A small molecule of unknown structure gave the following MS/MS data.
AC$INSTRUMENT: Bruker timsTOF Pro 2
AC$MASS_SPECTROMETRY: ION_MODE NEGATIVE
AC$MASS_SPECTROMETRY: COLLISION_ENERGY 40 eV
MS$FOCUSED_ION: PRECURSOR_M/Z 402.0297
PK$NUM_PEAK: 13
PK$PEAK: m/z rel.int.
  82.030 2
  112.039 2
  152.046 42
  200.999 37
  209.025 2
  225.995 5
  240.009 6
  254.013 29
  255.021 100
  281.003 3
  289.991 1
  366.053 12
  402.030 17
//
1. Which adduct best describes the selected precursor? [M-H]-
2. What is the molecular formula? C16H13ClF3N3O2S
3. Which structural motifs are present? amide; lactam; benzene ring; thiazole; trifluoromethyl; aryl chloride
4. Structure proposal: O=C1CCC(C(=O)Nc2ncc(Cc3cc(C(F)(F)F)ccc3Cl)s2)N1
